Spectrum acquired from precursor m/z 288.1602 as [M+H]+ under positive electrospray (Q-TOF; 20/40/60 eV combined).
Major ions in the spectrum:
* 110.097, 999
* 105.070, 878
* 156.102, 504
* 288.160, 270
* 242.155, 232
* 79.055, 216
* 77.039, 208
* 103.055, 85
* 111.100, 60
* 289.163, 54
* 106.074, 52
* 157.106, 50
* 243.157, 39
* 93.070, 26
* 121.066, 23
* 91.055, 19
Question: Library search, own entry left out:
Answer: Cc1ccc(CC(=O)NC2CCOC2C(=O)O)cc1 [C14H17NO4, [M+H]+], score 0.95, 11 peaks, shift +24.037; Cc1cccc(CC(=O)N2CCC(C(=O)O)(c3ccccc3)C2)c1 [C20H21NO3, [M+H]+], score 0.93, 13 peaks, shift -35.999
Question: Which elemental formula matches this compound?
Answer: C17H21NO3
Question: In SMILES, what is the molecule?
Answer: Cc1ccccc1CC(=O)N1CC2(CCCC2)C1C(=O)O
